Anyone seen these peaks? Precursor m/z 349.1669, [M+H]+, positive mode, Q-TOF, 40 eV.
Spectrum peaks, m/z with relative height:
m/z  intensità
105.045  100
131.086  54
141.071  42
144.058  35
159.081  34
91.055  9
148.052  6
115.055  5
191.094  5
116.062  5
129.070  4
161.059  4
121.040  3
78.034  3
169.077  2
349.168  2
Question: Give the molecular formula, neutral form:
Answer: C20H20N4O2
Question: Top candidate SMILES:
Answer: Cc1cccc(C2CC2C(=O)N(C)Cc2nc(-c3cccnc3)no2)c1
